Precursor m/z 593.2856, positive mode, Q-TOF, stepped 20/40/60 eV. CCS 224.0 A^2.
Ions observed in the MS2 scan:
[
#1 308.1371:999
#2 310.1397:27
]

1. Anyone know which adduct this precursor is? [2M+Na]+
2. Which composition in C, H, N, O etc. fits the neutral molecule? C16H19N3O2
3. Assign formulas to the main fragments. 308.1371 C16H19N3NaO2+
